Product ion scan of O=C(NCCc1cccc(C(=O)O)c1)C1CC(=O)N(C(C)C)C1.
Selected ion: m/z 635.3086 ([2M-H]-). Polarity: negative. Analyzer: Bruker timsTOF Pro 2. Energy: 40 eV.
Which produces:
Strong, >30%: 317.151
Medium, 5-30%: 202.087, 273.161
Weak, <5%: 231.113
